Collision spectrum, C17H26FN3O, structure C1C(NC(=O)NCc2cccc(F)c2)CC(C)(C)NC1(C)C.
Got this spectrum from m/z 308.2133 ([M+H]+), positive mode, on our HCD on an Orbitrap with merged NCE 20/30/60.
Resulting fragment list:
<mzs>58.065 81.070 84.081 123.117 127.086 157.170 235.124 308.213</mzs>
<intensities>100 15 61 21 16 10 14 50</intensities>
